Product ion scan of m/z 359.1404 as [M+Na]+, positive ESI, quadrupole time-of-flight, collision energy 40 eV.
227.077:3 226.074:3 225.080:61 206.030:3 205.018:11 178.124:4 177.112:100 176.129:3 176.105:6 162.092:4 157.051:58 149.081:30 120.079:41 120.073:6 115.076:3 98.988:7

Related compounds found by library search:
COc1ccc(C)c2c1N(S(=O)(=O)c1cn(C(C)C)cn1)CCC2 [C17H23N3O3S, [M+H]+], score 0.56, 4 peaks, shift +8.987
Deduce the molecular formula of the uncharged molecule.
C17H24N2O3S
Which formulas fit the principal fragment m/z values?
225.080 C9H16NNaO2S+, 205.018 C10H7NO2S+, 177.112 C9H16NNaO+, 176.105 C9H15NNaO+, 157.051 C8H8NNaO+, 149.081 C7H12NNaO+, 120.079 C6H11NNa+, 98.988 C2H4NaOS+
Structural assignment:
C(N)(=O)c1cccc(CS(=O)C(C)C(=O)N2CCCCCC2)c1
What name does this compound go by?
3-{[1-(azepan-1-yl)-1-oxopropane-2-sulfinyl]methyl}benzamide
